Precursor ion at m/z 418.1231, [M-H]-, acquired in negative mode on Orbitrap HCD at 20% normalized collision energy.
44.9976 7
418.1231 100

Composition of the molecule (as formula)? C23H21N3O3S
Which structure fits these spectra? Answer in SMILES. COc1cccc(CCC(=O)Nc2ccc3c(c2)Sc2ncccc2C(=O)N3C)c1
